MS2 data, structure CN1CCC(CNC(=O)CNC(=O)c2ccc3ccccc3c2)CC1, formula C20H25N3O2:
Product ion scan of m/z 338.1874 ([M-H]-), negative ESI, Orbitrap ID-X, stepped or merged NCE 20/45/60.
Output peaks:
Large (> 30 %): 338.187 [C20H24N3O2-] | Medium (5–30 %): 41.998 [CNO-],166.066 [C12H8N-],182.061 [C12H8NO-],182.129 [C9H16N3O-],184.076 [C12H10NO-],210.124 [C10H16N3O2-] | Small (≤ 5 %): 210.055 [C13H8NO2-]
